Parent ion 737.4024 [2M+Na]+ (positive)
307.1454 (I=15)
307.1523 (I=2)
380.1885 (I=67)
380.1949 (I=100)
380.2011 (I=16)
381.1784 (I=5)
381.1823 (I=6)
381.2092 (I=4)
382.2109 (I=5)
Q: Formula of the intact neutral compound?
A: C20H27N3O3
Q: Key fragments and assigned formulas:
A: 380.1949 C20H27N3NaO3+
Q: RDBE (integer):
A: 9
Q: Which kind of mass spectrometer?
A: Bruker timsTOF Pro 2
Q: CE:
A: 60 eV
Q: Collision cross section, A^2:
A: 256.8
